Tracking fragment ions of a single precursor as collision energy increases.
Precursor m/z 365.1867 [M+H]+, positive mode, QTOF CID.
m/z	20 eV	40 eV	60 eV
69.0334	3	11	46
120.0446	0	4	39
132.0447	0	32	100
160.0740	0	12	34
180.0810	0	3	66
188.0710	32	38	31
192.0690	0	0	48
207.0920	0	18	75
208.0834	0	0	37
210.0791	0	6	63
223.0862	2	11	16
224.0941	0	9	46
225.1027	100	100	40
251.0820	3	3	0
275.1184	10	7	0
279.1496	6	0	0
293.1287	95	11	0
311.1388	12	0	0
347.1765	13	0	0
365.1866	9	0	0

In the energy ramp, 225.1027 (C14H13N2O+) starts as the base peak and 132.0447 (C8H6NO+) ends as it.
{"fragments": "347.1765 C22H23N2O2+; 311.1388 C18H19N2O3+; 293.1287 C18H17N2O2+; 275.1184 C18H15N2O+; 225.1027 C14H13N2O+; 224.0941 C14H12N2O+; 223.0862 C14H11N2O+; 210.0791 C13H10N2O+", "formula": "C22H24N2O3", "smiles": "c1ccc(NC(=O)C2CC2)cc1C(=O)Nc1cccc(COCC2CC2)c1"}
